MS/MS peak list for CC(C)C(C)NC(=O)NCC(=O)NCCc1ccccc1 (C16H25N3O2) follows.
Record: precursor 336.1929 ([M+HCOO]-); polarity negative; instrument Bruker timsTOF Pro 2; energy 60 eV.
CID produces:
(73.041; 0.18) C2H5N2O-
(83.024; 0.03) C3H3N2O-
(91.055; 1.00) C7H7-
(177.101; 0.08) C10H13N2O-
Collision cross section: 185.1
